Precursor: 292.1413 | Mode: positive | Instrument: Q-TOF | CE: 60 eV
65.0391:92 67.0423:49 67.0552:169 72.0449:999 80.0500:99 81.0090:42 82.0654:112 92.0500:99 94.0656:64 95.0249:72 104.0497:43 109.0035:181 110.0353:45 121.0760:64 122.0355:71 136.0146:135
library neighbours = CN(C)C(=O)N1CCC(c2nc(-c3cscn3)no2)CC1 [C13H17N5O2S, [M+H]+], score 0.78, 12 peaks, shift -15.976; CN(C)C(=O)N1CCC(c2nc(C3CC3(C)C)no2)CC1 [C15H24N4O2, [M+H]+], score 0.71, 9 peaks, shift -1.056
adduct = [M+H]+
formula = C13H17N5O3
rdbe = 8
smiles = n1c(-c2cocn2)noc1C1CCN(C(=O)N(C)C)CC1
